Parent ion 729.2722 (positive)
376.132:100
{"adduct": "[2M+Na]+", "formula": "C16H23N3O4S", "instrument": "Bruker timsTOF Pro 2", "collision_energy": "20/40/60 eV combined", "ccs": "278.7"}
